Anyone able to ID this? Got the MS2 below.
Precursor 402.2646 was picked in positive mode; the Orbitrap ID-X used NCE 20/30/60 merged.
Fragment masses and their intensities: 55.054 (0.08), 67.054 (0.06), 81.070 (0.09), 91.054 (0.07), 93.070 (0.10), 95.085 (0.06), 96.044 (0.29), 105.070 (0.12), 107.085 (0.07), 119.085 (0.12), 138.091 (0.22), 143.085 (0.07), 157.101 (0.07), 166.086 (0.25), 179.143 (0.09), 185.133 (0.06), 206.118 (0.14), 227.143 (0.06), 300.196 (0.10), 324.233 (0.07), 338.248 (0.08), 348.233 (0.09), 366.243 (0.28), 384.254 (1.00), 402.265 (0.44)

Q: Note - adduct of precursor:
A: [M+H]+
Q: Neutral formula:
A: C24H35NO4
Q: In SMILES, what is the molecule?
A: CC1=CC2C=C(C)C(C)C3C(CC(C)C)NC(=O)C23C(=O)C=CC(O)C(O)CC1
Q: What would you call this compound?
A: Aspochalasin D
Q: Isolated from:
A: Aspergillus microcysticus, Aspergillus flavipes, Aspergillus neoniveus
